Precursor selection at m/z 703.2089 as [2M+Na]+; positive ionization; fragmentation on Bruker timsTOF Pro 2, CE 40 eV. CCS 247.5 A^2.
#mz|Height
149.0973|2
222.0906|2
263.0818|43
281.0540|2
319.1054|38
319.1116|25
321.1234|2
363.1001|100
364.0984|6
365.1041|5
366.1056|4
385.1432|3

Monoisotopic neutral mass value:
340.1093
So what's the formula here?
C15H20N2O5S
Which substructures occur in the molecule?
carboxylic acid, amide, sulfonamide, benzene ring
Predicted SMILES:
CC(C(=O)O)C(=O)N1CCCN(S(=O)(=O)c2ccccc2)CC1
What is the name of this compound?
3-[4-(benzenesulfonyl)-1,4-diazepan-1-yl]-2-methyl-3-oxopropanoic acid
